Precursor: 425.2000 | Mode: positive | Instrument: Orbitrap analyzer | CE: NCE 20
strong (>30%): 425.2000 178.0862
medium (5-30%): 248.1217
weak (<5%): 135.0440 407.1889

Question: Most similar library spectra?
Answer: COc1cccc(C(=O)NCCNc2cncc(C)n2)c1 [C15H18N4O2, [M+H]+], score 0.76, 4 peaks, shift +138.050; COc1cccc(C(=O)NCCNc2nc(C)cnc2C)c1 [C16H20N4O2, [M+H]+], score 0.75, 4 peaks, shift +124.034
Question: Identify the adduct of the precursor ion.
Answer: [M+H]+
Question: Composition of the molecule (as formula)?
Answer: C23H28N4O2S
Question: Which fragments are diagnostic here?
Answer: 135.0440 = methylenedioxybenzyl or methoxybenzoyl
Question: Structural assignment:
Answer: COc1ccc(C(=O)NCCN2CCN(c3nc4c(C)c(C)ccc4s3)CC2)cc1
